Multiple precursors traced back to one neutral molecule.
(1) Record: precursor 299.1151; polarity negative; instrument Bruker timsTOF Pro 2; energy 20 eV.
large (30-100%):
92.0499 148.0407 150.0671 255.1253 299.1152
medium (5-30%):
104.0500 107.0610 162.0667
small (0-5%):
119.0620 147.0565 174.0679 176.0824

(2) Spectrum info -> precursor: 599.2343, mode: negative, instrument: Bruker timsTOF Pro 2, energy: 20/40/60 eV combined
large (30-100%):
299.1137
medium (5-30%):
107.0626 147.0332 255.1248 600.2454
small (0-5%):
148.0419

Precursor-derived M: 300.1224 from 299.1151 as [M-H]-; 300.1208 from 599.2343 as [2M-H]-.
Empirical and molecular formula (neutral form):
C15H16N4O3
Main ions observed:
from the [2M-H]- precursor, 299.1137 C15H15N4O3-, 255.1248 C14H15N4O-, 148.0419 C8H6NO2-, 107.0626 C6H7N2-
2D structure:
Cc1ncc(C(=O)NC(Cc2ccncc2)C(=O)O)c(C)n1
